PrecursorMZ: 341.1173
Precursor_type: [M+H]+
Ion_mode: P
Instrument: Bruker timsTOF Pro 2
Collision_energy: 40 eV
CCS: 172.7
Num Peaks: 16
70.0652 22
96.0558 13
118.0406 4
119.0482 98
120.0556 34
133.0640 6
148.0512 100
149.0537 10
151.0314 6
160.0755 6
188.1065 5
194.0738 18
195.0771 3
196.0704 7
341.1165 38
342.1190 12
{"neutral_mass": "340.1091", "fragments": "194.0738 C11H13ClN+, 160.0755 C10H10NO+, 148.0512 C7H6N3O+, 120.0556 C6H6N3+, 70.0652 C4H8N+", "formula": "C18H17ClN4O", "rdbe": "12", "groups": "amide, benzene ring, pyridine, pyrrolidine, aryl chloride", "smiles": "O=C(c1ccc2nncn2c1)N1CCCC1Cc1ccccc1Cl"}
